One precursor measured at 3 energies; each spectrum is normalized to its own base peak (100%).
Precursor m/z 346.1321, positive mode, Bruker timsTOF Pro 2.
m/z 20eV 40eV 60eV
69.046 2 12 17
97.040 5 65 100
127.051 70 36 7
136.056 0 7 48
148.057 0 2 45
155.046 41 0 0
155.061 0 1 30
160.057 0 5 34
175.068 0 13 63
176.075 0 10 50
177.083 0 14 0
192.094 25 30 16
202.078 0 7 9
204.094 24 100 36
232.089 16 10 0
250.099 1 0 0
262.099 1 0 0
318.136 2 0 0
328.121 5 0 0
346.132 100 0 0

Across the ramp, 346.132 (C16H17FN5O3+) is the base peak at the low end and 97.040 (C4H5N2O+) at the high end.
1. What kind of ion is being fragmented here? [M+H]+
2. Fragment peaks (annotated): 232.089 C12H11FN3O+, 204.094 C11H11FN3+, 192.094 C10H11FN3+, 177.083 C10H10FN2+, 175.068 C10H8FN2+, 160.057 C10H7FN+, 155.046 C6H7N2O3+, 127.051 C5H7N2O2+
3. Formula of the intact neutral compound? C16H16FN5O3
4. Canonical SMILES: Cc1ccc(F)c(-c2cc(NC(=O)COCc3nc(C)no3)[nH]n2)c1
